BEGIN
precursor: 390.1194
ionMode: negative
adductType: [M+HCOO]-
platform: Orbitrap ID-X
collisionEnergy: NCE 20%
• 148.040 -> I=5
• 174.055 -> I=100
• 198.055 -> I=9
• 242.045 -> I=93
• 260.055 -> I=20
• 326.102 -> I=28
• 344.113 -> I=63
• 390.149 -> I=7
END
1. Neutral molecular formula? C18H19NO6
2. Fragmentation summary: 344.113 C18H18NO6-; 326.102 C18H16NO5-; 260.055 C13H10NO5-; 242.045 C13H8NO4-; 198.055 C12H8NO2-
